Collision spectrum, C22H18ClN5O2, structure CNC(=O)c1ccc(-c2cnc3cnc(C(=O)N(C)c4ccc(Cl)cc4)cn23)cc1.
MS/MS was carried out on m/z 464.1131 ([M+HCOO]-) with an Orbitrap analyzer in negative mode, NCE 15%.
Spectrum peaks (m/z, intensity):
464.1115[4] 418.1060[49] 361.0839[3] 219.0012[8] 113.9884[8] 44.9977[100]
